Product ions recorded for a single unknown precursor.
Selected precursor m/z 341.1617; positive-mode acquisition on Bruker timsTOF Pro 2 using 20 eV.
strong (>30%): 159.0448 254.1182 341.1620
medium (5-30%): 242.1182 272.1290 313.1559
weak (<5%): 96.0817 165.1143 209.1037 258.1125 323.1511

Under [M+H]+, neutral M equals 341.1617 - 1.0073 = 340.1544 Da.
Got 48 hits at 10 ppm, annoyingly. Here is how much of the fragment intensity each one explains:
C11H20N10OS +0.6 ppm, 100%
C18H20N4O3 +2.6 ppm, 100%
C13H21ClN8O +5.1 ppm, 100%
C12H21N8O2P +5.6 ppm, 100%
Parsimony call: C18H20N4O3 (+2.6 ppm, RDBE 11) beats C11H20N10OS, which covers the fragments equally but needs more heteroatom kinds.
Going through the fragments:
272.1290 C16H18NO3+, loss of C2H3N3
254.1182 C16H16NO2+, loss of C2H5N3O
242.1182 C15H16NO2+, loss of C3H5N3O
209.1037 C9H13N4O2+, loss of C9H8O
159.0448 C10H7O2+, loss of C8H14N4O
Substructure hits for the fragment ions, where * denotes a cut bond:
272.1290 *CC1(O)CCCN(C(=O)c2cc3cc(C)ccc3o2)C1
254.1182 *CC1(*)CCCN(C(=O)c2cc3cc(C)ccc3o2)C1
242.1182 *C1(*)CCCN(C(=O)c2cc3cc(C)ccc3o2)C1
209.1037 *C(=O)N1CCCC(O)(Cn2ccnn2)C1
So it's Cc1ccc2oc(C(=O)N3CCCC(O)(Cn4ccnn4)C3)cc2c1, which fits C18H20N4O3.
